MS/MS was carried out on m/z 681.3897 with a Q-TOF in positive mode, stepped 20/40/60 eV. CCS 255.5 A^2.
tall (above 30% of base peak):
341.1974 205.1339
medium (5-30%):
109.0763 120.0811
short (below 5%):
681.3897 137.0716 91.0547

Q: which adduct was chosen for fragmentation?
[2M+H]+
Neutral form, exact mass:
340.1899
Formula:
C19H24N4O2
Best-matching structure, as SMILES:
c1(CN2CCC(N(C)C(=O)Cc3c(C)n[nH]c3C)C2=O)ccccc1
Which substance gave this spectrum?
N-(1-benzyl-2-oxopyrrolidin-3-yl)-2-(3,5-dimethyl-1H-pyrazol-4-yl)-N-methylacetamide
